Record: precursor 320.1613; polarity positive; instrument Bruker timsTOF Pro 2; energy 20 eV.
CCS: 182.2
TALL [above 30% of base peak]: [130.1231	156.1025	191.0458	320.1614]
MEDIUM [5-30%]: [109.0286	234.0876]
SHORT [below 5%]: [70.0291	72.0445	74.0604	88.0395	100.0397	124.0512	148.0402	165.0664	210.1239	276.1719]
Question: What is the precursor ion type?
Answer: [M+H]+
Question: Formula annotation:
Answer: C16H21N3O4
Question: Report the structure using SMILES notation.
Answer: CCCC1CN(C(=O)Nc2cc(-c3ccoc3C)on2)CCO1
